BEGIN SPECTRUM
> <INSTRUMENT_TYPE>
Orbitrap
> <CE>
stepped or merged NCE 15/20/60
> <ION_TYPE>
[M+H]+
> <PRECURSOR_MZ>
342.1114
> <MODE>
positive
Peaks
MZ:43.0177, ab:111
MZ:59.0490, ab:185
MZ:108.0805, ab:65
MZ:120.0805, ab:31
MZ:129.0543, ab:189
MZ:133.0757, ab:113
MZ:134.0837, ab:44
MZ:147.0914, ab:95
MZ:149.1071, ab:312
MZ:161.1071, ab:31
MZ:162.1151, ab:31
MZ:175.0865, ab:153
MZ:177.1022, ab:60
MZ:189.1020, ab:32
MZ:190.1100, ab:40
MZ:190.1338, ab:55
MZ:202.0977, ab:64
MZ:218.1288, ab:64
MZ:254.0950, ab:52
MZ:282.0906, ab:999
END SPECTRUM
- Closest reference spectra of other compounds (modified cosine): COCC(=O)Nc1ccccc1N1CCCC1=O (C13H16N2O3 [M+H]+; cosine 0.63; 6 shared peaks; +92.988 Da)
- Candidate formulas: C14H19N3O5S (-1.2 ppm), C11H17F2N3O7 (+2.0 ppm), C14H17ClFN5O2 (-4.0 ppm); 36 CHNOPSFCl formulas within 5 ppm
- Suggest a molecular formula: C14H19N3O5S
- Major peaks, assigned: 282.0906 C12H16N3O3S+, 175.0865 C10H11N2O+, 133.0757 C8H9N2+, 129.0543 C6H9O3+, 59.0490 C3H7O+
- Substructures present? ester, amide, aniline nitrogen, sulfonamide, benzene ring
- Structure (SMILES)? CC(=O)OC(C)(C)C(=O)Nc1ccc2c(c1)N(C)S(=O)(=O)N2C
